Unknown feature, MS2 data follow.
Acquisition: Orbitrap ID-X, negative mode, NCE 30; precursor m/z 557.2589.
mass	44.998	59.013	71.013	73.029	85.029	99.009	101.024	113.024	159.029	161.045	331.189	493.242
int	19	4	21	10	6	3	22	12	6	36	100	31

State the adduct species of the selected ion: [M+HCOO]-
Formula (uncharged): C26H40O10
Compound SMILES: C=C1CCC2C(C)(CO)C(OC3OC(CO)C(O)C(O)C3O)CCC2(C)C1CC=C1C(=O)OCC1O
Can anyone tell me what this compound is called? 3-O-beta-D-Glucopyranosylandrographolide
Found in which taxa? Andrographis paniculata
